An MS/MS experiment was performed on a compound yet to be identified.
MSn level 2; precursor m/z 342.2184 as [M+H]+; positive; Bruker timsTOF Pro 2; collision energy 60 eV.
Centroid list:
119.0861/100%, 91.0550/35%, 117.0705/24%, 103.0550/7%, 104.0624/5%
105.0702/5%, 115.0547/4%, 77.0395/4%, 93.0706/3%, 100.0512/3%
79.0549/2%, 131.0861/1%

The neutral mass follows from [M+H]+ as 342.2184 - 1.0073 = 341.2111 Da.
Mass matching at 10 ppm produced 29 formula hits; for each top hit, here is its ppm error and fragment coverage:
C20H27N3O2 +2.3 ppm, 100%
C13H24FN9O +6.9 ppm, 100%
C25H27N -9.5 ppm, 99%
Both C20H27N3O2 and C13H24FN9O account for the product ions equally. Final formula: C20H27N3O2 (+2.3 ppm, RDBE 9).
So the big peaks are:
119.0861 C9H11+, loss of C11H17N3O2
117.0705 C9H9+, loss of C11H19N3O2
115.0547 C9H7+, loss of C11H21N3O2
105.0702 C8H9+, loss of C12H19N3O2
104.0624 C8H8+, loss of C12H20N3O2
103.0550 C8H7+, loss of C12H21N3O2
91.0550 C7H7+, loss of C13H21N3O2; benzyl/tropylium
77.0395 C6H5+, loss of C14H23N3O2; phenyl
The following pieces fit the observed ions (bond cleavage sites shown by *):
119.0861 *C(C)c1ccccc1C
117.0705 *C(C)c1ccccc1C
91.0550 *c1ccccc1C
77.0395 *c1ccccc1*
These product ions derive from C(C)(Cc1nc(CC(=O)NC2CCCCC2)no1)c1ccccc1C, molecular formula C20H27N3O2.
